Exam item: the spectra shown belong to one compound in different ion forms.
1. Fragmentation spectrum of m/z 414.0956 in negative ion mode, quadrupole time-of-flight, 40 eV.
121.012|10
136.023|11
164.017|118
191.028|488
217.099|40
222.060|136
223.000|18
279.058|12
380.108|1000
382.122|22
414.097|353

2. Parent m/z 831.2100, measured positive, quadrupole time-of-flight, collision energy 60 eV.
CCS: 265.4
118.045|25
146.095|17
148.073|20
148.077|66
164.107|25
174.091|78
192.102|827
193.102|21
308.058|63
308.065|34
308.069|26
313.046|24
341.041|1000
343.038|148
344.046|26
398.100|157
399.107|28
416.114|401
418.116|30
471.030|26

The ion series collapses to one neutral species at 415.1029 from 414.0956 as [M-H]-; 415.1014 from 831.2100 as [2M+H]+.
Elemental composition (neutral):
C20H21N3O3S2
What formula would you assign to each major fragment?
from the [M-H]- precursor, 222.060 C11H12NO2S-, 191.028 C9H7N2OS-, 164.017 C8H6NOS-
Structure, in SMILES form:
O=C(NCCCO)c1ccc(CSc2nc3sc4c(c3c(=O)[nH]2)CCC4)cc1
